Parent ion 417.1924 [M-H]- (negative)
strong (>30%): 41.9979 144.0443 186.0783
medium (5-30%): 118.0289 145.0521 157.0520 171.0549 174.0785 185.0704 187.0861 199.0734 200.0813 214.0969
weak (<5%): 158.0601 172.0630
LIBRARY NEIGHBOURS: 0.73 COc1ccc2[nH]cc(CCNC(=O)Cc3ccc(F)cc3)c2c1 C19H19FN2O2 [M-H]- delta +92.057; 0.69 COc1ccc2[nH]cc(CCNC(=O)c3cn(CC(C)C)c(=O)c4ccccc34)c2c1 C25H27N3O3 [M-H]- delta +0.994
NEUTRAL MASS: 418.2005
CANDIDATE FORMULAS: C21H30ClF3N2O (-0.5 ppm), C19H26F4N4O2 (+1.2 ppm), C11H31ClN10O3S (+1.7 ppm), C24H26N4O3 (-1.9 ppm), C13H31FN6O6S (-3.1 ppm); 65 CHNOPSFCl formulas within 5 ppm
FORMULA: C24H26N4O3
DIAGNOSTIC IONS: 41.9979 = cyanate
CLASS: Organoheterocyclic compounds > Azoles > Pyrazoles
GROUPS: amide, methoxy, benzene ring, indole, pyrazole
SMILES: COc1ccc(-c2n[nH]c(C)c2CC(=O)NCCc2c[nH]c3ccc(OC)cc23)cc1
INSTRUMENT: Orbitrap ID-X
COLLISION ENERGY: 60% (normalized)
